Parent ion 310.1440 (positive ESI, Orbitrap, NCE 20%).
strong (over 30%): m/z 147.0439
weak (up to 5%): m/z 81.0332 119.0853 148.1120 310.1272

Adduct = [M+H]+
Formula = C19H19NO3
Fragments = 147.0439 C9H7O2+; 81.0332 C5H5O+
Rdbe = 11
Smiles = c1(-c2ccoc2)ccc(CNC(=O)C(CC)c2ccccc2)o1
